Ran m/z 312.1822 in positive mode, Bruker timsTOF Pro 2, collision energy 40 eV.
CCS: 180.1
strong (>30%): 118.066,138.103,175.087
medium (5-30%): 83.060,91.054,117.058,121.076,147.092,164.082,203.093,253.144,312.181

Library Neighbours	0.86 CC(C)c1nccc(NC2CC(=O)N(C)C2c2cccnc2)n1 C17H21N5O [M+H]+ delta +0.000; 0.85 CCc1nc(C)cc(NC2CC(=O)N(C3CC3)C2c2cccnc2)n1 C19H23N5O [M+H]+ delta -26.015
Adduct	[M+H]+
Formula	C17H21N5O
Fragments	175.087 C10H11N2O+, 138.103 C7H12N3+, 118.066 C8H8N+
Name	(4R,5S)-4-[(2-ethyl-6-methylpyrimidin-4-yl)amino]-1-methyl-5-(pyridin-3-yl)pyrrolidin-2-one
Smiles	C1(Nc2cc(C)nc(CC)n2)CC(=O)N(C)C1c1cccnc1
